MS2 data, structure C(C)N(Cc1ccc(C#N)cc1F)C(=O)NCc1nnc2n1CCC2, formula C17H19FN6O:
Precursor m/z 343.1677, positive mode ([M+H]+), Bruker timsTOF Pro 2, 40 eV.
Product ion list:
strong (>30%): 122.0720 165.0778 [C7H9N4O+]
medium (5-30%): 134.0409 [C8H5FN+]
weak (<5%): 243.1039
CCS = 185.2
